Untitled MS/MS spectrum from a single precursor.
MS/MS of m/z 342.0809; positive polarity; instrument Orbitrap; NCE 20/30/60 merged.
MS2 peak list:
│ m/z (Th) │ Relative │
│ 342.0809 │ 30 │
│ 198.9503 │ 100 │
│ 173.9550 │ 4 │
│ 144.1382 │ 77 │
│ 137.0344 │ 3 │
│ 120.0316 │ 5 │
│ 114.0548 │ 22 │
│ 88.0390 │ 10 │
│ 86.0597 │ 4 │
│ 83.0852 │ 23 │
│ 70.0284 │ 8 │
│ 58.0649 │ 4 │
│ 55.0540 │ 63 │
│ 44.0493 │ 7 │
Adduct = [M+H]+
Neutral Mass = 341.0739
Precursor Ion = C14H21BrN3O2+
Fragments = 198.9503 C6H4BrN2O+, 144.1382 C8H18NO+, 114.0548 C5H8NO2+, 83.0852 C6H11+, 55.0540 C4H7+
Formula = C14H20BrN3O2
Rdbe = 6
Groups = urea; pyridine; morpholine; aryl bromide
Smiles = CC(C)CC1COCCN1C(=O)Nc1ccncc1Br
